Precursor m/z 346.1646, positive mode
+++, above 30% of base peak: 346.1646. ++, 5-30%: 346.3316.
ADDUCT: [M+Na]+
FORMULA: C18H21N5O
INSTRUMENT: Orbitrap ID-X
COLLISION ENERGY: NCE 20
